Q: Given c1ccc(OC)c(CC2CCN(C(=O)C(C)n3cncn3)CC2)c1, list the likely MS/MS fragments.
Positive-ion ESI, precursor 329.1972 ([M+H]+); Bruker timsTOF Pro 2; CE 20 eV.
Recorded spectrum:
big peaks [over 30%]:
329.1978 [C18H25N4O2+] / 204.1386 [C13H18NO+]
mid-size peaks [5 to 30%]:
232.1699 [C15H22NO+] / 260.1649 [C16H22NO2+]
CCS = 188.0
